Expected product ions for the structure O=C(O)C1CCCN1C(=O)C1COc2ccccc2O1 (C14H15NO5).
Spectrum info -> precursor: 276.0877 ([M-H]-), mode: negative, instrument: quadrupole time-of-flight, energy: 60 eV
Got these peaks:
[91.019, 57], [93.035, 55], [108.022, 371], [109.029, 999], [114.056, 130]
